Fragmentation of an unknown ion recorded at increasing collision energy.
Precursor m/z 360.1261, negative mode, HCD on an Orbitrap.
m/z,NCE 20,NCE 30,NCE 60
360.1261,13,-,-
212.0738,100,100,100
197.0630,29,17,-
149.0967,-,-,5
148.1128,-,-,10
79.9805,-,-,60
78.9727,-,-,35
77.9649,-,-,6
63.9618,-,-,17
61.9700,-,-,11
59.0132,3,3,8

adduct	[M-H]-
formula	C19H23NO4S
smiles	c1ccccc1C(CC(=O)O)NS(=O)(=O)c1cc(CC)ccc1CC
